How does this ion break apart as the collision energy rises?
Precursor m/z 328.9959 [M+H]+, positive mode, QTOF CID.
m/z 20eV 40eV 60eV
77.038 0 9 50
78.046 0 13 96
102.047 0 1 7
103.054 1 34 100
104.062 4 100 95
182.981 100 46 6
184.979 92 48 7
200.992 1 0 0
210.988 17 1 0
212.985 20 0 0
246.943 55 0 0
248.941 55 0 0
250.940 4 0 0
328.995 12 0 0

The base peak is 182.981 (C8H8Br+) when the collision energy is low and 103.054 (C8H7+) when it is high.
- Label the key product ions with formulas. 246.943 C8H8BrO2S+, 182.981 C8H8Br+, 104.062 C8H8+, 103.054 C8H7+, 77.038 C6H5+
- State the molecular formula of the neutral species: C12H13BrN2O2S
- Assigned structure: Cc1ccn(S(=O)(=O)c2cc(C)c(Br)cc2C)n1
